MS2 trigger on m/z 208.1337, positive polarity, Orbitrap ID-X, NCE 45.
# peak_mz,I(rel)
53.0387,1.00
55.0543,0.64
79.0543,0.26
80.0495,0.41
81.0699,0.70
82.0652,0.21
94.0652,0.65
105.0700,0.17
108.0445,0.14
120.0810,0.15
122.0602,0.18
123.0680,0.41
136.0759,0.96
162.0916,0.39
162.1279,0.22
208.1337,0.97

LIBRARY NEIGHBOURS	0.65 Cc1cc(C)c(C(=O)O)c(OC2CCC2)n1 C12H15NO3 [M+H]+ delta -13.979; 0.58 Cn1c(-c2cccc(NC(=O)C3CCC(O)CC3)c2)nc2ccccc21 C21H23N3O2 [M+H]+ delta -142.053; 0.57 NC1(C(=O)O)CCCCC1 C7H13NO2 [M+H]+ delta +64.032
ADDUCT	[M+H]+
FORMULA	C12H17NO2
SMILES	Cc1cc(C2CCCCC2)n(O)c(=O)c1
NAME	Ciclopirox
